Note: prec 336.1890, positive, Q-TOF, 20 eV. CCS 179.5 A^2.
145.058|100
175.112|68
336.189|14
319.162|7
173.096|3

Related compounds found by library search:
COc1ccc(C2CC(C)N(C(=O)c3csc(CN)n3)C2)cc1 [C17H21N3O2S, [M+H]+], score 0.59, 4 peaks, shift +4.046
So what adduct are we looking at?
[M+H]+
What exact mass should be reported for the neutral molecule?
335.1809
Give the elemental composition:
C18H23F2N3O
Q: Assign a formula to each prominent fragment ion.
319.162 C18H21F2N2O+, 175.112 C12H15O+, 173.096 C12H13O+, 145.058 C6H7F2N2+
SMILES:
COc1ccc2c(c1)CCCC2CNCc1cnn(CC(F)F)c1
